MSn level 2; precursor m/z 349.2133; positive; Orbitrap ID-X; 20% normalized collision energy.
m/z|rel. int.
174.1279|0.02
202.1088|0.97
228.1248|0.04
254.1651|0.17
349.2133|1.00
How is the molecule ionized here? [M+H]+
Molecular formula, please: C20H24N6
What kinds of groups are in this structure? tertiary amine, benzene ring, piperazine, pyrazole, pyrimidine
Output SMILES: Cc1nc(N2CCN(CCc3ccccc3)CC2)cc(-n2cccn2)n1
